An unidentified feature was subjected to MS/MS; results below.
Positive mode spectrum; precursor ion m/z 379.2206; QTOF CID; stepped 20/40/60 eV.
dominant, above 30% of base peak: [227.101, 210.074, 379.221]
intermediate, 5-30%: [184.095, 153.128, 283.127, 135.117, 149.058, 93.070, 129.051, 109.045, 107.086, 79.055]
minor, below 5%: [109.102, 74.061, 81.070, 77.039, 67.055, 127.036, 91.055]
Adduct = [M+H]+
Formula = C18H29F3N2O3
Smiles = O=C(NC1CCOC2(CCCCC2)C1)N1CCCC(C(O)C(F)(F)F)C1
Name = N-{1-oxaspiro[5.5]undecan-4-yl}-3-(2,2,2-trifluoro-1-hydroxyethyl)piperidine-1-carboxamide
